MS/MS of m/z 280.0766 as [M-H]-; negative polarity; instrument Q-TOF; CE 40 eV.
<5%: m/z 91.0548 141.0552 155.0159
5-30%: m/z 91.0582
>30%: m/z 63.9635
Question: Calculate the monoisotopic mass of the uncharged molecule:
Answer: 281.0834
Question: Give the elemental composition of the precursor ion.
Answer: C12H14N3O3S-
Question: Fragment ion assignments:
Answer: 63.9635 O2S-
Question: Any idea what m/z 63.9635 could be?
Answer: O2S-
Question: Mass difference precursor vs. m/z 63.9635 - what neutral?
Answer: C12H14N3O
Question: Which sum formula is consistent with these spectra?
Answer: C12H15N3O3S
Question: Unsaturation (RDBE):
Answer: 7
Question: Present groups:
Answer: sulfone, benzene ring
Question: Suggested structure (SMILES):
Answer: CCCn1c(O)nnc1S(=O)(=O)Cc1ccccc1
